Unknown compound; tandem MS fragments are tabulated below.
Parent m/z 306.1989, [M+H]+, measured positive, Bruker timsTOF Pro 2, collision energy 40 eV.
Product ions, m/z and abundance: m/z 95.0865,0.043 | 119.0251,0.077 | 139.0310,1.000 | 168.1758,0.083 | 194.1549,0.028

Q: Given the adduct [M+H]+, what is the neutral mass? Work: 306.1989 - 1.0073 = 305.1916 Da.
Formula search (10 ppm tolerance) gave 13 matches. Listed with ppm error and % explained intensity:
C19H28ClN +2.0 ppm, 91%
C17H24FN3O +4.2 ppm, 100%
C20H23N3 +7.9 ppm, 91%
Only C17H24FN3O explains m/z 119.0251, assigning it to C6H3N2O+; C20H23N3 does not.
C17H24FN3O explains the most fragment signal, so it is taken as the formula (+4.2 ppm, 7 rings plus double bonds).
Annotated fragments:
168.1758 C11H22N+, loss of C6H3FN2O
139.0310 C6H4FN2O+, loss of C11H21N
119.0251 C6H3N2O+, loss of C11H22FN
95.0865 C7H11+, loss of C10H14FN3O
Fragment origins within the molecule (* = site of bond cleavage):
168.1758 *N1CCC(C)C2(CCCCC2)C1
139.0310 *C(=O)Nc1ccc(F)nc1
119.0251 *C(=O)Nc1ccc(*)nc1
95.0865 *CC1(*)CCCCC1
Identified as CC1CCN(C(=O)Nc2ccc(F)nc2)CC12CCCCC2 (molecular formula C17H24FN3O).
